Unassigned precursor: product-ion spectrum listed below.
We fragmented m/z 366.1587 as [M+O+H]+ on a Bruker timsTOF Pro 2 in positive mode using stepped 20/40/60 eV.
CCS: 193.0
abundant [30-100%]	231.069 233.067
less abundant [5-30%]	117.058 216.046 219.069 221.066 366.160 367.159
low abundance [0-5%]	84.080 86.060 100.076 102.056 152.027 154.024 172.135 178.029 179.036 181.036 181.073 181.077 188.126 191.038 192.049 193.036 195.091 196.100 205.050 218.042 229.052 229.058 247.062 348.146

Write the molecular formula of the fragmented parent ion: C18H25ClN3O3+
Which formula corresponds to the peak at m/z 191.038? C10H8ClN2+
What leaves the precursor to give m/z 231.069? C5H13NO3
What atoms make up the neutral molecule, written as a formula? C18H24ClN3O2
Rings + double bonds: 8
Inferred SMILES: CCOCC(O)CN1CCCC1c1nc(-c2ccc(Cl)cc2)c[nH]1
